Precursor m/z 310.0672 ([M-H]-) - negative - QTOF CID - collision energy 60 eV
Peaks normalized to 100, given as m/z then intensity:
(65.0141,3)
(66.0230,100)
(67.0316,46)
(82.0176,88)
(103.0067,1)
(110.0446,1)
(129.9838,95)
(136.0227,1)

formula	C13H14FN3O3S
smiles	O=S(=O)(Nc1cc(F)ccc1OCC1CC1)c1cn[nH]c1
name	N-[2-(cyclopropylmethoxy)-5-fluorophenyl]-1H-pyrazole-4-sulfonamide
